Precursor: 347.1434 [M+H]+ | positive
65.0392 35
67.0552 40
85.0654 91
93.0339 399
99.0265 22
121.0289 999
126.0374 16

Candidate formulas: C15H20F6O2 (-1.8 ppm), C18H22N2O3S (+2.9 ppm), C10H19ClN10O2 (-5.7 ppm), C19H23O4P (+7.9 ppm), C16H21F3N2OS (+10.0 ppm); 79 CHNOPSFCl formulas within 10 ppm. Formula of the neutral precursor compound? C18H22N2O3S. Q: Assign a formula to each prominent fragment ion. 121.0289 C7H5O2+; 93.0339 C6H5O+; 85.0654 C5H9O+. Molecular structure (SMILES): CCc1cnc(CNC(=O)c2ccc(OCC3CCCO3)cc2)s1. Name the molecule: N-[(5-ethyl-1,3-thiazol-2-yl)methyl]-4-[(oxolan-2-yl)methoxy]benzamide. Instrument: Bruker timsTOF Pro 2. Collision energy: 60 eV. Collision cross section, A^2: 192.9.
